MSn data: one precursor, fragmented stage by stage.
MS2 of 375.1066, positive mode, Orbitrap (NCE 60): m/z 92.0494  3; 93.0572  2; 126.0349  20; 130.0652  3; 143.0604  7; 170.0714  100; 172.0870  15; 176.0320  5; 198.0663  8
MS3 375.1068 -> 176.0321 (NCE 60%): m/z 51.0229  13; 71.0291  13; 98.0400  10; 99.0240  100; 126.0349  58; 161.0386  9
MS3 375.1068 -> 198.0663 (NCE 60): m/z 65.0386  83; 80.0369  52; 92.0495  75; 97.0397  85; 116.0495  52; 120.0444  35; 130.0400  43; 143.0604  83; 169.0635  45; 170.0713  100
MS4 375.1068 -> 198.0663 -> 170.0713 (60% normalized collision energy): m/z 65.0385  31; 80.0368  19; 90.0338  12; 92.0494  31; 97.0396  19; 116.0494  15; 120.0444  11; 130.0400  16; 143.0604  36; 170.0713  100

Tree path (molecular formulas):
C18H14F3N4O2+ -(C11H9N3O)-> C7H5F3NO+
C18H14F3N4O2+ -(C7H6F3NO)-> C11H8N3O+ -(CO)-> C10H8N3+
Adduct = [M+H]+
Formula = C18H13F3N4O2
Smiles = O=C(Nc1ccc(OC(F)F)cc1F)c1cccc(Nc2ncccn2)c1
